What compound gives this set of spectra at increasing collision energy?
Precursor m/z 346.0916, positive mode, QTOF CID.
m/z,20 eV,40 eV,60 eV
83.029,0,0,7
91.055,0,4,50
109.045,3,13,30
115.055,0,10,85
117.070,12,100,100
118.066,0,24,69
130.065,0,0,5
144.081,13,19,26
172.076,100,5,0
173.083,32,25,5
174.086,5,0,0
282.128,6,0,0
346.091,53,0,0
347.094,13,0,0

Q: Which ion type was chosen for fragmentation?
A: [M+H]+
Q: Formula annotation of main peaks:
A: 172.076 C11H10NO+; 144.081 C10H10N+; 109.045 C7H6F+; 91.055 C7H7+
Q: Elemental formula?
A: C18H16FNO3S
Q: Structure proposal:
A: Cc1ccc(-c2nc(CS(=O)(=O)Cc3cccc(F)c3)co2)cc1
